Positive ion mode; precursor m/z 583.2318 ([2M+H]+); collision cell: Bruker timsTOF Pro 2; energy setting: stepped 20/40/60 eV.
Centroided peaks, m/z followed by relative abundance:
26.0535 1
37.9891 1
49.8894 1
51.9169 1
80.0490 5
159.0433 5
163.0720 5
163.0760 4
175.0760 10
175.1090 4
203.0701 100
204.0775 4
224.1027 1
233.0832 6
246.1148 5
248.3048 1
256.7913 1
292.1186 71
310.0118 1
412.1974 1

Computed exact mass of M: 291.1107. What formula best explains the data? C15H17NO5. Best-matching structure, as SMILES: CC(NC(=O)C1CC1c1ccc2c(c1)OCCO2)C(=O)O.
